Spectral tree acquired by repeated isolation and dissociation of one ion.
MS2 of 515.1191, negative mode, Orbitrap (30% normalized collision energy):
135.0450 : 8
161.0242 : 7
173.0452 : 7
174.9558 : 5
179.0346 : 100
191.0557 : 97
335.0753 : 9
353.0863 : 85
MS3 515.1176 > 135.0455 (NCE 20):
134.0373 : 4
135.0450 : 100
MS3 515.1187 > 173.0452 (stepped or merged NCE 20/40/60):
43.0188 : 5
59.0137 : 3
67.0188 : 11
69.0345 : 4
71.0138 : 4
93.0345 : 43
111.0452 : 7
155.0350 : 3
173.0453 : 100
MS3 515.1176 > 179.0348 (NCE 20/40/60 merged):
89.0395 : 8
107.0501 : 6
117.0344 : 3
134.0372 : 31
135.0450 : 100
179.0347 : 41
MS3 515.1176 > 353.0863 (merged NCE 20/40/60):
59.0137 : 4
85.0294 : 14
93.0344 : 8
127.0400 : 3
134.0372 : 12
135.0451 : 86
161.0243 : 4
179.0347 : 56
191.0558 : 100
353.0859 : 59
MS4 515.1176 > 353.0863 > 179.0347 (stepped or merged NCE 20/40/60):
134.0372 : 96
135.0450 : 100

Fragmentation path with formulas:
C25H23O12- -(C17H16O10)-> C8H7O2-
C25H23O12- -(C18H14O7)-> C7H9O5-
C25H23O12- -(C16H16O8)-> C9H7O4-
C25H23O12- -(C9H6O3)-> C16H17O9- -(C7H10O5)-> C9H7O4-
Precursor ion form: [M-H]-
Which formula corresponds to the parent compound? C25H24O12
npclassifier: Shikimates and Phenylpropanoids > Phenylpropanoids (C6-C3)
Elucidated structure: O=C(C=Cc1ccc(O)c(O)c1)OC1CC(OC(=O)C=Cc2ccc(O)c(O)c2)(C(=O)O)CC(O)C1O
Compound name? Cynarin
Common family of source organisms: Asteraceae
